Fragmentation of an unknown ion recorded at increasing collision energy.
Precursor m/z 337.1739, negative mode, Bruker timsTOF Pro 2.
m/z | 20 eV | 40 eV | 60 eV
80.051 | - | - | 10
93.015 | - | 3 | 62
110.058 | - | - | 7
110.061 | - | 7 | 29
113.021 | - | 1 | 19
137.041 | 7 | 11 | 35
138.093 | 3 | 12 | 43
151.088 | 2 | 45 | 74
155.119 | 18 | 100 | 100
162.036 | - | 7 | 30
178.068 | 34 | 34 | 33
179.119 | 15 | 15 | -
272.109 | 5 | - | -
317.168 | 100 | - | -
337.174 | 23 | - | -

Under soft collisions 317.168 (C18H22FN2O2-) leads; under hard collisions 155.119 (C8H15N2O-) leads.
Anyone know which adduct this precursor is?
[M-H]-
Give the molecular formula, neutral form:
C18H24F2N2O2
Structure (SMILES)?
CCNC(=O)C1(NC(=O)CC(C)c2ccc(F)cc2F)CCCC1
